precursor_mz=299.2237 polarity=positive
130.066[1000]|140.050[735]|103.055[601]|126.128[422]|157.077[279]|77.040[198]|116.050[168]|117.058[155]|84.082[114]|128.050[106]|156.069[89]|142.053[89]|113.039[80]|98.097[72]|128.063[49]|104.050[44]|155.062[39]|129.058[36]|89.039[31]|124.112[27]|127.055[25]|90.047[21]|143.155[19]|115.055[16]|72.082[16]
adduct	[M+H]+
neutral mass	298.2157
formula	C18H26N4
fragments	157.077 C10H9N2+; 140.050 C10H6N+; 126.128 C8H16N+
smiles	c1cccc(-c2n[nH]cc2CNC2CCN(CCC)CC2)c1
instrument	Bruker timsTOF Pro 2
collision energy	60 eV
ccs	169.0
